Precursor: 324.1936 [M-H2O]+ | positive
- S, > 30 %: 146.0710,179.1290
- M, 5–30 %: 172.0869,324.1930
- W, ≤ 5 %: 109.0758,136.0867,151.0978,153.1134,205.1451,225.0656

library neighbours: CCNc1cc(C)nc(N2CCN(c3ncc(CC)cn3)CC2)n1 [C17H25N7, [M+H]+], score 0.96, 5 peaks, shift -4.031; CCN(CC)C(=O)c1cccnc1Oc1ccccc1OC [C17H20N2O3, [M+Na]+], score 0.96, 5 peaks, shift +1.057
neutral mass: 342.2056
candidate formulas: C16H30ClF3N2 (-0.7 ppm), C19H34OS2 (-1.2 ppm), C16H32F2O3S (+2.0 ppm), C19H26N4O2 (-2.5 ppm), C10H28FN8O2P (-2.8 ppm); 18 CHNOPSFCl formulas within 5 ppm
formula: C19H26N4O2
fragments: 151.0978 C7H11N4+, 146.0710 C8H8N3+, 109.0758 C6H9N2+
instrument: Orbitrap ID-X
collision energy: 45% (normalized)
